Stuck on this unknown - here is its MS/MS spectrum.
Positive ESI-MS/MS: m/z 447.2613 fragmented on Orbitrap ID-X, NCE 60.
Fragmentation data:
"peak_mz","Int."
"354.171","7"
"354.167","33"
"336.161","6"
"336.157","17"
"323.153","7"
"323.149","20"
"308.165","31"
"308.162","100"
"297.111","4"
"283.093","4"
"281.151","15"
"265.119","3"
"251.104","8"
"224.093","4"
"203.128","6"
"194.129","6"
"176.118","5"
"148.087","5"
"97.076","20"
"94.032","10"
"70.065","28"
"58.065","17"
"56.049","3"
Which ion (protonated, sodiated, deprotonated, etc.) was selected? [M+H]+
Composition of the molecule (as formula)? C24H30N8O
Name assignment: Trilaciclib
Annotated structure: CN1CCN(c2ccc(Nc3ncc4cc5n(c4n3)C3(CCCCC3)CNC5=O)nc2)CC1
